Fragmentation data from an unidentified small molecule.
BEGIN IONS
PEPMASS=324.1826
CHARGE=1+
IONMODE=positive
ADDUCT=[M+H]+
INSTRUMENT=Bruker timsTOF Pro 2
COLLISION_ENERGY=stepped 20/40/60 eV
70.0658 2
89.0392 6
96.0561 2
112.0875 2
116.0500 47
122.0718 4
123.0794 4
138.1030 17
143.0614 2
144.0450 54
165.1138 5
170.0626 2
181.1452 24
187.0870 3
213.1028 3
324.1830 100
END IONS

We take [M+H]+, so the intact neutral weighs 324.1826 - 1.0073 = 323.1753 Da.
22 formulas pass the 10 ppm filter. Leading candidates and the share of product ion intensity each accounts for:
C15H22FN5O2 -1.3 ppm, 98%
C18H21N5O +2.2 ppm, 100%
C16H26N3O2P -2.9 ppm, 97%
C13H21F4N5 +6.2 ppm, 68%
C15H25N5OS -8.2 ppm, 98%
Final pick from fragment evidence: C18H21N5O, at +2.2 ppm, RDBE 11.
Interpretation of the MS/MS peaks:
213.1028 C13H13N2O+, loss of C5H9N3
181.1452 C9H17N4+, loss of C9H5NO
165.1138 C8H13N4+, loss of C10H9NO
144.0450 C9H6NO+, loss of C9H16N4
138.1030 C7H12N3+, loss of C11H10N2O
122.0718 C6H8N3+, loss of C12H14N2O
116.0500 C8H6N+, loss of C10H16N4O
Observed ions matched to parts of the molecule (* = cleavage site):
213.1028 *CCN(C(=O)c1cccc2cc[nH]c12)C(*)C
181.1452 *N1CCn2c(C(C)C)nnc2C1C
144.0450 *C(=O)c1cccc2cc[nH]c12
122.0718 *Cn1c(*)nnc1C(C)C
These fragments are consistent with 7-[8-methyl-3-(propan-2-yl)-5H,6H,7H,8H-[1,2,4]triazolo[4,3-a]pyrazine-7-carbonyl]-1H-indole, C18H21N5O (CC(C)c1nnc2n1CCN(C(=O)c1cccc3cc[nH]c13)C2C).
